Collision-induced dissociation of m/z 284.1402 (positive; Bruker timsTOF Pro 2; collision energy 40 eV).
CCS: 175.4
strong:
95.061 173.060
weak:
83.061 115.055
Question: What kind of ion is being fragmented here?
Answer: [M+H]+
Question: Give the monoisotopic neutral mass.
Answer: 283.1321
Question: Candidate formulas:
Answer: C13H18FN3O3 (-1.0 ppm), C8H19ClFN7O (+2.0 ppm), C16H17N3O2 (+3.0 ppm), C13H21N3O2S (-8.9 ppm); 20 CHNOPSFCl formulas within 10 ppm
Question: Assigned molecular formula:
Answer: C16H17N3O2
Question: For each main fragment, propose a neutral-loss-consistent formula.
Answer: 173.060 C11H9O2+; 95.061 C5H7N2+; 83.061 C4H7N2+
Question: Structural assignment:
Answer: c12cc(CC)ccc1occ2C(=O)NCc1ccnn1C
Question: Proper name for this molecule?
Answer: 5-ethyl-N-[(1-methyl-1H-pyrazol-5-yl)methyl]-1-benzofuran-3-carboxamide
